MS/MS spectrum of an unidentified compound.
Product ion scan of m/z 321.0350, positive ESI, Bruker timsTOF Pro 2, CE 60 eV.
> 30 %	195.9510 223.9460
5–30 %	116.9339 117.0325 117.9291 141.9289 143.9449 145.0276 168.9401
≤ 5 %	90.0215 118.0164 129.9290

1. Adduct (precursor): [M+H]+
2. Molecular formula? C13H13BrN4O
3. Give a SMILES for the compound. O=C(NC1CC=CCC1)c1cnn2cc(Br)cnc12
